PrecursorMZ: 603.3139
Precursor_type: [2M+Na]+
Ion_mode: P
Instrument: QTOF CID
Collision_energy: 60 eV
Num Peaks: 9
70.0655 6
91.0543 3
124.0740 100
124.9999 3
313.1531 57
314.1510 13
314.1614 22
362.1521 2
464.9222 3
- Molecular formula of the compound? C16H22N2O3
- Write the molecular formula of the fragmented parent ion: C32H44N4NaO6+
- Major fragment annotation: 313.1531 C16H22N2NaO3+, 124.0740 C5H11NNaO+, 70.0655 C4H8N+
- Report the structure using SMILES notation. O=C(NC1CCOc2c(C)cccc21)N1CCCC1CO
